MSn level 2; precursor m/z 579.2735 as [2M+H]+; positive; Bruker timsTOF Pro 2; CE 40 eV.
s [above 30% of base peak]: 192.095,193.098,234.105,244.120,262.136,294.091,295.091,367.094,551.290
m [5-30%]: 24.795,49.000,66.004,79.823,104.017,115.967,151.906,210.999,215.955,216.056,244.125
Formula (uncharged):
C14H16FN5O
Structural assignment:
C(=O)(Nc1cc(-n2nnnc2C2CC2)ccc1F)C(C)C
